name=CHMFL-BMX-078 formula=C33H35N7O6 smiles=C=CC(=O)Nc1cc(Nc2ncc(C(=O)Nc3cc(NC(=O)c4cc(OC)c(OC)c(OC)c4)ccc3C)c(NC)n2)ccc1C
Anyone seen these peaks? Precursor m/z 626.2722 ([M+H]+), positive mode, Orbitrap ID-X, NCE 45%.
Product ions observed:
Peak,Ion m/z,height,annotation
1,66.0340,4,
2,82.0289,13,
3,108.0559,4,C5H6N3+
4,109.0398,18,
5,127.0505,5,
6,195.0657,29,C10H11O4+
7,229.1091,5,
8,239.0935,4,C13H11N4O+
9,241.1090,9,C13H13N4O+
10,256.1200,4,C13H14N5O+
11,279.0885,3,C15H11N4O2+
12,284.1514,4,C15H18N5O+
13,292.1201,6,C16H14N5O+
14,310.1306,100,C16H16N5O2+
